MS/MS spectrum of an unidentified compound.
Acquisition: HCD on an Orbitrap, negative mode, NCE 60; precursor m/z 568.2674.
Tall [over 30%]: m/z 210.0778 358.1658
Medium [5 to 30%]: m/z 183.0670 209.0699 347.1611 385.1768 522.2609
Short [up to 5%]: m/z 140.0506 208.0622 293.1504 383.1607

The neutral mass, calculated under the [M+HCOO]- assumption, is 568.2674 - 44.9982 = 523.2692 Da.
Q: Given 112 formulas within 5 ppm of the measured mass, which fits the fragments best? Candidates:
C22H37N9O4S +0.5 ppm, 100%
C30H33N7O2 -0.7 ppm, 100%
C25H33F4N7O +1.8 ppm, 100%
C29H37N3O6 +1.8 ppm, 100%
While C30H33N7O2 and C29H37N3O6 explain an equal share of the peaks, the assignment goes to C30H33N7O2 (-0.7 ppm, RDBE 18).
Product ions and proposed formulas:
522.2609 C30H32N7O2-, loss of formic acid from the adduct (CH2O2)
385.1768 C22H21N6O-, loss of C9H13NO3
347.1611 C19H19N6O-, loss of C12H15NO3
183.0670 C10H7N4-, loss of C21H27N3O4
Candidate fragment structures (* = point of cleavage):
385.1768 *n1nc(-c2cccc(C(=O)Nc3ccc(C(C)C)c(C)c3)c2)c2c(N)ncnc21
347.1611 *c1cccc(-c2nn(C3CCCN(C(=O)C=C)C3)c3ncnc(N)c23)c1
The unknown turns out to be Discontinued See A191400; its formula is C30H33N7O2 and its SMILES is C=CC(=O)N1CCCC(n2nc(-c3cccc(C(=O)Nc4ccc(C(C)C)c(C)c4)c3)c3c(N)ncnc32)C1.
